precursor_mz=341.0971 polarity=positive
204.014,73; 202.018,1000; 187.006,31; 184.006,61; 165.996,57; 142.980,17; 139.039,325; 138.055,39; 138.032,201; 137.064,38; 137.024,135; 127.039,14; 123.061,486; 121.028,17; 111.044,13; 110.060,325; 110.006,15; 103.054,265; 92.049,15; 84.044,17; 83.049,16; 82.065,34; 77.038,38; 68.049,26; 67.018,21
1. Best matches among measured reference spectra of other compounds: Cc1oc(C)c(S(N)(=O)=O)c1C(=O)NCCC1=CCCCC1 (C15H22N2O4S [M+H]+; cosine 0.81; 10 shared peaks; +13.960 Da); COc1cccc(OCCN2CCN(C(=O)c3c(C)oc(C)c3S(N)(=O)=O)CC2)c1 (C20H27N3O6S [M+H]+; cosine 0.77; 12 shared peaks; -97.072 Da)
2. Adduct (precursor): [M+H]+
3. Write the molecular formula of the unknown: C15H17FN2O4S
4. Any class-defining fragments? 77.038 = phenyl
5. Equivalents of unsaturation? 8
6. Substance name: N-[2-(4-fluorophenyl)ethyl]-2,5-dimethyl-4-sulfamoylfuran-3-carboxamide
7. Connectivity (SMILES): C(=O)(NCCc1ccc(F)cc1)c1c(C)oc(C)c1S(N)(=O)=O
8. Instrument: Bruker timsTOF Pro 2
9. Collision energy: 40 eV
10. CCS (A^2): 172.4
